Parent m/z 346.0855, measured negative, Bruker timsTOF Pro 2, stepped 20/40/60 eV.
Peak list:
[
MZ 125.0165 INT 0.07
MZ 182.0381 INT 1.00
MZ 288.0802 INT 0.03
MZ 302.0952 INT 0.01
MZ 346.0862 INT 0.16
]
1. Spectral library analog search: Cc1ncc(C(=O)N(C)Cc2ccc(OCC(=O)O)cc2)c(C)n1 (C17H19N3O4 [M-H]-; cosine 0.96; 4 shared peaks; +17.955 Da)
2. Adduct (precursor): [M-H]-
3. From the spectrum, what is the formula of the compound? C18H18ClNO4
4. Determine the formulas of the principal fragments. 182.0381 C9H9ClNO-; 125.0165 C7H6Cl-
5. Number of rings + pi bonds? 10
6. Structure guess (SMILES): Cc1ccc(C(=O)N(C)Cc2ccc(OCC(=O)O)cc2)cc1Cl
